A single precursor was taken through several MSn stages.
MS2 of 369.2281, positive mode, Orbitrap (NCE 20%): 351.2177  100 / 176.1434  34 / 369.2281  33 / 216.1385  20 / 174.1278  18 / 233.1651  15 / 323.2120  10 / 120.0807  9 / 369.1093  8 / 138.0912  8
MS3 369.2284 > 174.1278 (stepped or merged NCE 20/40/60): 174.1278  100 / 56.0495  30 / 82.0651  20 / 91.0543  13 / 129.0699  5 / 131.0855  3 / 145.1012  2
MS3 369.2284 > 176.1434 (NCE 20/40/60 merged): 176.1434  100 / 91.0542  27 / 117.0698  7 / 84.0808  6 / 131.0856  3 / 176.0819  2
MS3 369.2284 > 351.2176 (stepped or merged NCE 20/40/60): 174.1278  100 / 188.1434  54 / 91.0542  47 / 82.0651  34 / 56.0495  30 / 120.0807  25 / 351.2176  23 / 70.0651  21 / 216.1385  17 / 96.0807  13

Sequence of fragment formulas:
C21H29N4O2+ -(C9H13N3O2)-> C12H16N+
C21H29N4O2+ -(C9H11N3O2)-> C12H18N+
C21H29N4O2+ -(H2O)-> C21H27N4O+
{"adduct": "[M+H]+", "formula": "C21H28N4O2", "smiles": "C1CN(C(=O)Cn2cc(CC3(O)CCC3)nn2)CCC1Cc1ccccc1"}
